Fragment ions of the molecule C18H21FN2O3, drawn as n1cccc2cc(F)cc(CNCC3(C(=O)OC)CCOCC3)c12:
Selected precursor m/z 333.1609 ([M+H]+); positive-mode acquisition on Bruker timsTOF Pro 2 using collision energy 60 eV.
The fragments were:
133.046 17
134.042 7
140.050 10
159.049 6 C10H6FN+
160.057 100 C10H7FN+
CCS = 176.7
